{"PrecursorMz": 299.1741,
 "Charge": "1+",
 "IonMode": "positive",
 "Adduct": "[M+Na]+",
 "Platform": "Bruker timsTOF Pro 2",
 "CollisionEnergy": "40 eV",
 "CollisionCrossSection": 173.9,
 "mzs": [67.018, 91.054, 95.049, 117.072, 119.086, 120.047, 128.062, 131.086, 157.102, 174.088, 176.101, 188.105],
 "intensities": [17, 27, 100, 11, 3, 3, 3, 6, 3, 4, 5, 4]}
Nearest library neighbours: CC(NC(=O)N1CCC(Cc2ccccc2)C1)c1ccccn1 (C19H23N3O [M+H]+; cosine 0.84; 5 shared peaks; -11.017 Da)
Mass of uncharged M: 276.1838
Possible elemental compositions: C9H24N8S (+1.5 ppm), C16H24N2O2 (+4.0 ppm), C11H25ClN6 (+7.1 ppm); 9 CHNOPSFCl formulas within 10 ppm
Which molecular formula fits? C16H24N2O2
Which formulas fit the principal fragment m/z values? 117.072 C9H9+, 95.049 C6H7O+, 67.018 C4H3O+
Elucidated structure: CC1(C)CN(C(=O)CCC(N)c2ccccc2)CCO1
